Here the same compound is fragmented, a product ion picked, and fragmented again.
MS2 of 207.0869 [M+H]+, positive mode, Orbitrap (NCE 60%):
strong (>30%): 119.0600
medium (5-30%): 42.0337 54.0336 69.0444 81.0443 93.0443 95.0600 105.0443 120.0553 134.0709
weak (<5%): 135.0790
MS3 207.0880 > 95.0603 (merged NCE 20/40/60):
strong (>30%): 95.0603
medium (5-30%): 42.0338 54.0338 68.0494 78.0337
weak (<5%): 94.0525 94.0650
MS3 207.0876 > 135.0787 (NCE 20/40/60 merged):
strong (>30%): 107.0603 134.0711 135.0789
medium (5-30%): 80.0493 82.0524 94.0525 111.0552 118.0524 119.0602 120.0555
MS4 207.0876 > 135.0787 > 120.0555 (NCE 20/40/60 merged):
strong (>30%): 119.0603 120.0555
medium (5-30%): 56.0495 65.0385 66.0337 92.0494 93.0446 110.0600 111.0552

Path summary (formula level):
C9H11N4O2+ -(C4H4N2O2)-> C5H7N2+
formula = C9H10N4O2
smiles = Cc1nn(C)c(-n2cccn2)c1C(=O)O
